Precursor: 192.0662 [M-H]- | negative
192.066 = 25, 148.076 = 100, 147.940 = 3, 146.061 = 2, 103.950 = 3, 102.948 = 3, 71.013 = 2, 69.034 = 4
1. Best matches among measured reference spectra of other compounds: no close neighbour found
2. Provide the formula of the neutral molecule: C10H11NO3
3. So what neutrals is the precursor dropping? CO2 (carbon dioxide) to 148.076
4. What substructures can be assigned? carboxylic acid; alcohol; pyridine
5. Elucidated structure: O=C(O)C1CC(O)(c2cccnc2)C1
6. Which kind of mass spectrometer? Orbitrap ID-X
7. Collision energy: NCE 15
